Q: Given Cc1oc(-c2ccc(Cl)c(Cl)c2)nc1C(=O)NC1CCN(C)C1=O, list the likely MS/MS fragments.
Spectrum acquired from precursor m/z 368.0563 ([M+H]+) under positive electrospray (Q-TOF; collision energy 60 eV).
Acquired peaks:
- 98.0609(6) "C5H8NO+"
- 156.9618(18)
- 183.9726(100) "C8H4Cl2N+"
- 211.9677(13) "C9H4Cl2NO+"
- 252.9940(3) "C11H7Cl2N2O+"
